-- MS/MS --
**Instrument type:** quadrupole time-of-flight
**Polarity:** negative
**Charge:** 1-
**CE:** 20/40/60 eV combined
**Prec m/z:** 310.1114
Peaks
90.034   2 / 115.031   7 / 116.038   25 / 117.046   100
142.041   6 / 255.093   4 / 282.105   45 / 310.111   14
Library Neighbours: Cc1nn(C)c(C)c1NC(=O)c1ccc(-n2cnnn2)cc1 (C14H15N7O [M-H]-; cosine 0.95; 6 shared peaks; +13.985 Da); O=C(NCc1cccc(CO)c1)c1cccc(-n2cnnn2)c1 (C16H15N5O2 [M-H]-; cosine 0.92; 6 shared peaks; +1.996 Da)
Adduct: [M-H]-
Formula: C16H14FN5O
Precursor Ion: C16H13FN5O-
Groups: amide, benzene ring, aryl fluoride
Name: N-[(4-fluoro-3-methylphenyl)methyl]-4-(1H-1,2,3,4-tetrazol-1-yl)benzamide
Smiles: Cc1cc(CNC(=O)c2ccc(-n3cnnn3)cc2)ccc1F
